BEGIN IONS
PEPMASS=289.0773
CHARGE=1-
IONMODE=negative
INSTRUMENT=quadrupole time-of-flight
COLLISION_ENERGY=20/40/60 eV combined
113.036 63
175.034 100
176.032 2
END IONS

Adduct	[M-H]-
Neutral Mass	290.0837
Formula	C13H14N4O2S
Groups	amide, urea, benzene ring
Smiles	CNC(=O)CNC(=O)Nc1cc(-c2ccccc2)ns1
Name	N-methyl-2-{[(3-phenyl-1,2-thiazol-5-yl)carbamoyl]amino}acetamide
